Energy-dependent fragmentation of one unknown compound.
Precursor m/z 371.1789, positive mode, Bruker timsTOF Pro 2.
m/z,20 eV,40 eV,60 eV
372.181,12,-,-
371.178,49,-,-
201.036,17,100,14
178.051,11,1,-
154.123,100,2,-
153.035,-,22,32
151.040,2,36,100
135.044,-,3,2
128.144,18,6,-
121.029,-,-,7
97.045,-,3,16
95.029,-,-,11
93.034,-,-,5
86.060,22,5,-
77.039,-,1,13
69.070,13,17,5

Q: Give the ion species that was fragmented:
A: [M+H]+
Q: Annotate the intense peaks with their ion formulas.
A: 201.036 C9H7F2O3+, 154.123 C9H16NO+, 153.035 C8H6FO2+, 128.144 C8H18N+, 86.060 C4H8NO+, 77.039 C6H5+, 69.070 C5H9+
Q: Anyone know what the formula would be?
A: C18H24F2N2O4
Q: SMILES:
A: CC(C)N(CC1CCC1)C(=O)NCc1cc2c(cc1OC(F)F)OCO2
